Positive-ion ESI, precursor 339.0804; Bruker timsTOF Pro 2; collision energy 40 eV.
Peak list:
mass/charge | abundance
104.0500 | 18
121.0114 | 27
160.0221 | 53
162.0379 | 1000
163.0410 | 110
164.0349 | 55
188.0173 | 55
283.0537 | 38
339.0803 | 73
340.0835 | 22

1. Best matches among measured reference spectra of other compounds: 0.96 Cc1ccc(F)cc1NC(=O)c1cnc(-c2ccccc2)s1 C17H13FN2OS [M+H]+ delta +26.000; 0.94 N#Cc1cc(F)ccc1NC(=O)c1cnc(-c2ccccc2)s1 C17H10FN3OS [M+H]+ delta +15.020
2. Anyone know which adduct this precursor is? [M+H]+
3. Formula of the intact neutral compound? C18H14N2O3S
4. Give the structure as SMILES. n1cc(C(=O)Nc2ccc3c(c2)OCCO3)sc1-c1ccccc1
